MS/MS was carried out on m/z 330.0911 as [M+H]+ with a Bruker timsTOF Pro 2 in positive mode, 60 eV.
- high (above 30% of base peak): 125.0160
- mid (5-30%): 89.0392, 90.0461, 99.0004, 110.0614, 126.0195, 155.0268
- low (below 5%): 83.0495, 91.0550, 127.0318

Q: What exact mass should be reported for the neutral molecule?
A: 329.0830
Q: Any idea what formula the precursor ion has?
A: C15H18ClFNO4+
Q: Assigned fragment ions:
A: 91.0550 C4H8FO+, 89.0392 C4H6FO+, 83.0495 C5H7O+
Q: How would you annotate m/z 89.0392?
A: C4H6FO+
Q: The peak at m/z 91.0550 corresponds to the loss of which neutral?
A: C11H10ClNO3
Q: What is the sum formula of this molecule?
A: C15H17ClFNO4
Q: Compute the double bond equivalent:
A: 7
Q: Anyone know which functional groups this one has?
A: carboxylic acid, amide, methoxy, benzene ring, pyrrolidine, aryl chloride
Q: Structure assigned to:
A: 1-[2-(5-chloro-2-methoxyphenyl)acetyl]-3-(fluoromethyl)pyrrolidine-3-carboxylic acid
Q: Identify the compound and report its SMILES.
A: COc1ccc(Cl)cc1CC(=O)N1CCC(CF)(C(=O)O)C1
